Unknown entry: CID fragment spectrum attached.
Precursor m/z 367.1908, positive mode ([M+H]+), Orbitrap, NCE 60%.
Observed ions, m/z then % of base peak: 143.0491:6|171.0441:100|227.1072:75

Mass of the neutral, [M+H]+ basis: 367.1908 - 1.0073 = 366.1835 Da
Searched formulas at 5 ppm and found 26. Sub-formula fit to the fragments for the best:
C16H26N6O2S -0.7 ppm, 100%
C23H26O4 +1.1 ppm, 100%
C11H27ClN10S +1.6 ppm, 100%
C13H24F2N6O4 +2.2 ppm, 41%
C17H27N4O3P +3.9 ppm, 100%
Candidate C23H26O4 preferred (+1.1 ppm, RDBE 11); candidates such as C16H26N6O2S achieve the same coverage only with more heteroatom kinds.
Can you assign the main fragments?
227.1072 C15H15O2+, loss of C8H12O2
171.0441 C11H7O2+, loss of C12H20O2
143.0491 C10H7O+, loss of C13H20O3
Suggested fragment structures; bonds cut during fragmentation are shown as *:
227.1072 *C1C2=C(CC(C)(C)CC2=O)Oc2ccccc21
The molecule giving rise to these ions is CC1(C)CC(=O)C(C2C3=C(CC(C)(C)CC3=O)Oc3ccccc32)C(=O)C1 (C23H26O4).
Without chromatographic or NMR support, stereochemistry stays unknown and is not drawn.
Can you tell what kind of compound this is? Benzopyrans / 1-benzopyrans
